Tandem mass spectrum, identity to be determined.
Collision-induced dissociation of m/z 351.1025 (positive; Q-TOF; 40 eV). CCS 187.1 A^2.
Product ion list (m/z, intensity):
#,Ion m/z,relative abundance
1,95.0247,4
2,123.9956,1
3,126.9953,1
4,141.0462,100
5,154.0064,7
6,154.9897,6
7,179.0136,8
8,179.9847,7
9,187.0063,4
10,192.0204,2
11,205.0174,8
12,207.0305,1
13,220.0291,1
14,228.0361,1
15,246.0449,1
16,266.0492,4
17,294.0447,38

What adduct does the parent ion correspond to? [M+H]+
How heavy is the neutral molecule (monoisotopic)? 350.0946
Parent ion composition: C16H17ClFN4O2+
For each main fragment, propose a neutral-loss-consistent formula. 294.0447 C13H10ClFN3O2+; 266.0492 C12H10ClFN3O+; 187.0063 C10H4ClN2+; 179.9847 C8H3ClNO2+
Q: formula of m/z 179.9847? C8H3ClNO2+
Which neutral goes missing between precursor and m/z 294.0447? C3H7N
Give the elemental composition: C16H16ClFN4O2
Double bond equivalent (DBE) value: 10
Which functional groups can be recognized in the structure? amide, benzene ring, pyrazole, aryl chloride
Annotated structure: N(C(=O)c1cnn(CCF)c1)c1ccc(Cl)c(C(=O)NC2CC2)c1
